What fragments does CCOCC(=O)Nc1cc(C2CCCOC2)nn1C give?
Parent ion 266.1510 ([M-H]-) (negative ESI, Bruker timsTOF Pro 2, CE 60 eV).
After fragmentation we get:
107.049 8
135.079 6
148.088 8
162.066 3
165.091 100
178.098 15
180.113 8
192.078 7
Collision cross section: 171.9
